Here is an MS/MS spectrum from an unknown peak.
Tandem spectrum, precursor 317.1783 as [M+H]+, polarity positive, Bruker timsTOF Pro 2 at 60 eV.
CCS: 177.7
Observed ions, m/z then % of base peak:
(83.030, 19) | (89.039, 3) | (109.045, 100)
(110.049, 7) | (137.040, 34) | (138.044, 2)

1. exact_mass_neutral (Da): 316.1699
2. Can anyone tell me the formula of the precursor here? C17H22FN4O+
3. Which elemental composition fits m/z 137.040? C8H6FO+
4. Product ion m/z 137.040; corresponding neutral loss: C9H16N4
5. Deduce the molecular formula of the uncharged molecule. C17H21FN4O
6. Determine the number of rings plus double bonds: 9
7. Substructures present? amide, benzene ring, aryl fluoride
8. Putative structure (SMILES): C(=O)(c1ccc(F)cc1C)N1CCn2c(CC(C)C)nnc2C1
